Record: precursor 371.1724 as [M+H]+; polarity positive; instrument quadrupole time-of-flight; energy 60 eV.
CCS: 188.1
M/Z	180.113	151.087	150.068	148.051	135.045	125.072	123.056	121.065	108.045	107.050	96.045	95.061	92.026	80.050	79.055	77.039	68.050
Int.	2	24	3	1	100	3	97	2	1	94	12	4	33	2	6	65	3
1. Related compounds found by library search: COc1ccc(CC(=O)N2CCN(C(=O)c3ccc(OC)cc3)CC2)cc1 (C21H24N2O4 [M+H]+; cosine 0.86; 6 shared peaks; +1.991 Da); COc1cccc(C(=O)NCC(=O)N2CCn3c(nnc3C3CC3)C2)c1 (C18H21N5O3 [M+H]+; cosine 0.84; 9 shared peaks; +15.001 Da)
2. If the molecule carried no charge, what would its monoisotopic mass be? 370.1641
3. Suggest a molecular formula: C19H22N4O4
4. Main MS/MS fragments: 151.087 C8H11N2O+; 135.045 C8H7O2+; 123.056 C6H7N2O+; 107.050 C7H7O+; 96.045 C5H6NO+; 95.061 C5H7N2+; 79.055 C6H7+; 77.039 C6H5+
5. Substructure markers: 135.045 = methylenedioxybenzyl or methoxybenzoyl, 77.039 = phenyl
6. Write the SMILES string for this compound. CCOc1ncnc2c1CN(C(=O)CNC(=O)c1cccc(OC)c1)CC2
